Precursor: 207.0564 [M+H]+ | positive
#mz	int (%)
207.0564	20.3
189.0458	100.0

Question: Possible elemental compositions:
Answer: C10H7FN2O2 (-0.2 ppm), C7H11ClF4 (+2.8 ppm), C12H11ClO (-3.5 ppm); 6 CHNOPSFCl formulas within 5 ppm
Question: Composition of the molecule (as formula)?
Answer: C10H7FN2O2
Question: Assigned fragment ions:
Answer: 189.0458 C10H6FN2O+
Question: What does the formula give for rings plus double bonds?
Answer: 8
Question: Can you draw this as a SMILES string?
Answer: O=C(O)c1cc(F)ccc1-n1cccn1
Question: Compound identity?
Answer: 5-FLUORO-2-(1H-PYRAZOL-1-YL)BENZOIC ACID
Question: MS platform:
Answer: Orbitrap ID-X
Question: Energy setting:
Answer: NCE 15%
